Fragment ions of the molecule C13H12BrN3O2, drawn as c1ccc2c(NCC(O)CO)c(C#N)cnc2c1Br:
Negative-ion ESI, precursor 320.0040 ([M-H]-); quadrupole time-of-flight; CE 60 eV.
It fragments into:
78.918 (100)
166.041 (29)
245.968 (14)
167.049 (7)
230.953 (4)
90.010 (4)
139.029 (3)
243.951 (2)
